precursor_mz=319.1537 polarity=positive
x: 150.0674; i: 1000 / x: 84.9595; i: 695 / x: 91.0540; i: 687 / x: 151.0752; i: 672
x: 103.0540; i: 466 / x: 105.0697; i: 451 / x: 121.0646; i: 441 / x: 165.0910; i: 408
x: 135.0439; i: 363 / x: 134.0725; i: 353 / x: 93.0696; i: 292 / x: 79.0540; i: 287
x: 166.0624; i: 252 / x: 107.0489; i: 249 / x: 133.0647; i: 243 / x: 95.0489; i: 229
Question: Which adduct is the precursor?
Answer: [M+H]+
Question: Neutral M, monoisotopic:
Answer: 318.1467
Question: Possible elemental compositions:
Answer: C18H22O5 (-0.9 ppm), C13H25F3O3S (-3.9 ppm), C8H24Cl2N8O (+4.4 ppm); 22 CHNOPSFCl formulas within 5 ppm
Question: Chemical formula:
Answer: C18H22O5
Question: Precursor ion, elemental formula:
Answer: C18H23O5+
Question: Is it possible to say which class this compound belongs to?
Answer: Phenylpropanoids and polyketides / Stilbenes
Question: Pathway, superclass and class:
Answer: Shikimates and Phenylpropanoids; Stilbenoids
Question: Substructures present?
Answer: phenol, methoxy, benzene ring
Question: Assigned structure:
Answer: c1(O)c(OC)cc(CCc2ccc(OC)c(OC)c2)cc1OC
Question: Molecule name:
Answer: Chrysotoxine
Question: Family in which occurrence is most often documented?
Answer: Orchidaceae
Question: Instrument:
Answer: Orbitrap ID-X
Question: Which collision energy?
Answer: NCE 60%
